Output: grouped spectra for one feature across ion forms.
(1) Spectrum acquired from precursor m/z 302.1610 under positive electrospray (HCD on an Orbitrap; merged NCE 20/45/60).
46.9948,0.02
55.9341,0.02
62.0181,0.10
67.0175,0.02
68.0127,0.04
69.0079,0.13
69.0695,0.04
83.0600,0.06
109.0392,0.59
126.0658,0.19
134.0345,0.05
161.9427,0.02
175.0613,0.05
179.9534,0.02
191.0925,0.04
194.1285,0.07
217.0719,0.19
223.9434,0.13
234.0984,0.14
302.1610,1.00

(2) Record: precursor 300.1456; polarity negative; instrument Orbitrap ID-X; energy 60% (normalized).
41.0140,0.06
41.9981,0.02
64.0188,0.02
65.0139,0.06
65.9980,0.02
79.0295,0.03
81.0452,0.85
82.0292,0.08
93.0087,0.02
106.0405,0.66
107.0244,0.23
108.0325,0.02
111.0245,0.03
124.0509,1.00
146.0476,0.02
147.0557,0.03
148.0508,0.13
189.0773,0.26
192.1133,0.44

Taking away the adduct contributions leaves 301.1537 from 302.1610 as [M+H]+, 301.1529 from 300.1456 as [M-H]-.
What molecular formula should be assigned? C15H19N5O2. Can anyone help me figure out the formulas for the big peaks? from the [M-H]- precursor, 192.1133 C10H14N3O-, 189.0773 C9H9N4O-, 124.0509 C5H6N3O-, 106.0405 C5H4N3-, 81.0452 C4H5N2-. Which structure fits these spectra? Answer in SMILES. Cc1cc(=O)nc(-n2ncc(C(=O)NC3CCCC3)c2C)[nH]1.
